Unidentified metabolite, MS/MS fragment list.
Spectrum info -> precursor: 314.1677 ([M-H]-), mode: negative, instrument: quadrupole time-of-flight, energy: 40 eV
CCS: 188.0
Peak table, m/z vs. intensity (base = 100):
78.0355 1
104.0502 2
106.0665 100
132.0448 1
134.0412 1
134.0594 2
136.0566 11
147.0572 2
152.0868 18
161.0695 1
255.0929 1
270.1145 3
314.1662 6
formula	C18H22FN3O
smiles	CN(C)Cc1ccc(CNC(=O)c2[nH]ccc2C2CC2)cc1F
name	3-cyclopropyl-N-({4-[(dimethylamino)methyl]-3-fluorophenyl}methyl)-1H-pyrrole-2-carboxamide
